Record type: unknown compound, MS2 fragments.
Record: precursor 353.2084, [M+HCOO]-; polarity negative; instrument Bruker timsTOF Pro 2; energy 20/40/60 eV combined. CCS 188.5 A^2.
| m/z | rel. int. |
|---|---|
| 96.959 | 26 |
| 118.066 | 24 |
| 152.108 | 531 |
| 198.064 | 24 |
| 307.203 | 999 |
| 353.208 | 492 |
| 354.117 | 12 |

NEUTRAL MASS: 308.2100
FRAGMENTS: 307.203 C17H27N2O3-; 152.108 C9H14NO-
FORMULA: C17H28N2O3
RDBE: 5
SMILES: C1COCCC1C(C)NC(=O)NC(c1ccco1)C(C)(C)C
